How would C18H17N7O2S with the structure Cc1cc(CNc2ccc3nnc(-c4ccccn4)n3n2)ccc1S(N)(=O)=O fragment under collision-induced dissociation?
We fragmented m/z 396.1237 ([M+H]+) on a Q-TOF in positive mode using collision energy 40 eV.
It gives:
91.054	4	C7H7+
118.066	12	C8H8N+
120.081	21	C8H10N+
121.065	12
183.092	5
184.043	7	C8H10NO2S+
198.078	28	C10H8N5+
199.055	6
208.094	3
209.103	4
212.081	22
314.127	16	C18H14N6+
315.135	35	C18H15N6+
316.142	21	C18H16N6+
331.131	10
396.124	100	C18H18N7O2S+
CCS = 186.8
